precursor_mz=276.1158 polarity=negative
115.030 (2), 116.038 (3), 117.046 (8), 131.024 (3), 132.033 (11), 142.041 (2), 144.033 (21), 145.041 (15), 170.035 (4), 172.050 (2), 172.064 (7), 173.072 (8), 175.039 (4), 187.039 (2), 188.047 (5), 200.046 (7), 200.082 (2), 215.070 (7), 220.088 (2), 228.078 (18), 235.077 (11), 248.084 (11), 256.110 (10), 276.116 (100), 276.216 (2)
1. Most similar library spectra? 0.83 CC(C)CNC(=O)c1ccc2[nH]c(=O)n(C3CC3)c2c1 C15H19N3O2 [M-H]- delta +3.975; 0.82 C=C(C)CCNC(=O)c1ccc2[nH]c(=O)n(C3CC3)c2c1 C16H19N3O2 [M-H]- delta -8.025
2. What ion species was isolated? [M-H]-
3. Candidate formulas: C14H16FN3O2 (+1.5 ppm), C9H17ClFN7 (+4.6 ppm), C8H18F3N3O4 (-6.7 ppm); 17 CHNOPSFCl formulas within 10 ppm
4. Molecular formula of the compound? C14H16FN3O2
5. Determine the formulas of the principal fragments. 256.110 C14H14N3O2-; 248.084 C12H11FN3O2-; 235.077 C11H10FN3O2-; 228.078 C12H10N3O2-; 145.041 C8H5N2O-; 144.033 C8H4N2O-; 132.033 C7H4N2O-; 117.046 C7H5N2-
6. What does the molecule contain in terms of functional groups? amide, benzene ring, imidazole
7. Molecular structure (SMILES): O=C(NCCCF)c1ccc2[nH]c(=O)n(C3CC3)c2c1
8. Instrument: Bruker timsTOF Pro 2
9. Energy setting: stepped 20/40/60 eV
10. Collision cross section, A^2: 170.6
